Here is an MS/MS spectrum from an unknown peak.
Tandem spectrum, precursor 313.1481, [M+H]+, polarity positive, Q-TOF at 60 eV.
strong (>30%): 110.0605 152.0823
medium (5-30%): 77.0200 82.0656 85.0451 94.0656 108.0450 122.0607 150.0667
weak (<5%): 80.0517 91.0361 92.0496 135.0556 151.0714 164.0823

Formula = C14H18F2N4O2
Smiles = Nc1nc(O)cc(C2CCN(C(=O)CC3CC(F)(F)C3)C2)n1
Name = 1-[3-(2-amino-6-hydroxypyrimidin-4-yl)pyrrolidin-1-yl]-2-(3,3-difluorocyclobutyl)ethan-1-one
